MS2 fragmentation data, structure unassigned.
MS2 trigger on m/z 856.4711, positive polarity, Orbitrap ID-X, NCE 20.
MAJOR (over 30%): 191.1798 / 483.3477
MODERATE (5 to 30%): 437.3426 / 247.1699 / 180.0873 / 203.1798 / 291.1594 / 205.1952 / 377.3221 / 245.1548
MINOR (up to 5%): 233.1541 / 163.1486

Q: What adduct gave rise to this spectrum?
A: [M+NH4]+
Q: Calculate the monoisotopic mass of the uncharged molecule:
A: 838.4351
Q: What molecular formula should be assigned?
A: C43H66O16
Q: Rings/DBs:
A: 11
Q: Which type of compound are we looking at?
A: Lipids and lipid-like molecules > Prenol lipids > Terpene glycosides
Q: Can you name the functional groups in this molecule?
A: carboxylic acid, ester, alcohol, methoxy, glycoside
Q: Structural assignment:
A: COC(=O)C1(C)CCC2(C(=O)OC3OC(CO)C(O)C(O)C3O)CCC3(C)C(=CCC4C5(C)CCC(OC6OC(C(=O)O)C(O)C(O)C6O)C(C)(C)C5CCC43C)C2C1
